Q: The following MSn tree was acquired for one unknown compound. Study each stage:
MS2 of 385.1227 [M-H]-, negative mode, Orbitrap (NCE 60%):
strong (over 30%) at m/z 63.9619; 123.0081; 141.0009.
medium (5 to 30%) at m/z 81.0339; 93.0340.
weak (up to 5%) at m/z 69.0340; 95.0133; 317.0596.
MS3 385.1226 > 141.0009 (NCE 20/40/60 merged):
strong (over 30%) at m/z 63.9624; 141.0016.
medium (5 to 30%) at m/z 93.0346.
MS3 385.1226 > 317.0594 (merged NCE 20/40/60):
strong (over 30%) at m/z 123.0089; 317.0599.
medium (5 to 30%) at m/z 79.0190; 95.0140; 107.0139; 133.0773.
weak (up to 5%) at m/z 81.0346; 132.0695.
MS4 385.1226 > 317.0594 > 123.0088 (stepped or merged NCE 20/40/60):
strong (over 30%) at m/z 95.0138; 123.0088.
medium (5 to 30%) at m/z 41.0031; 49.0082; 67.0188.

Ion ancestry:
C20H21N2O4S- -(C14H16N2O2)-> C6H5O2S-
1. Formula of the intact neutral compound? C20H22N2O4S
2. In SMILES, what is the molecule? c1ccc(C(=O)NC2CC(S(=O)(=O)c3ccccc3)C2)cc1C(=O)N(C)C
